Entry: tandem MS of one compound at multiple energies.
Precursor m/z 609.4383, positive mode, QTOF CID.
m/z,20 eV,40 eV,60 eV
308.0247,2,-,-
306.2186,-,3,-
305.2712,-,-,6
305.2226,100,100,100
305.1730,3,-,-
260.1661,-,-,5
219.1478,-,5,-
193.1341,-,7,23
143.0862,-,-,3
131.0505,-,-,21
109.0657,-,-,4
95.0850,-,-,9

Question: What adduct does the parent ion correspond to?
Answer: [2M+H]+
Question: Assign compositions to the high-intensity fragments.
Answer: 305.2226 C18H29N2O2+, 193.1341 C11H17N2O+, 131.0505 C9H7O+
Question: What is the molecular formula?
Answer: C18H28N2O2
Question: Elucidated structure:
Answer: CN(C)CCc1ccc(C(=O)NC2CCOC(C)(C)C2)cc1
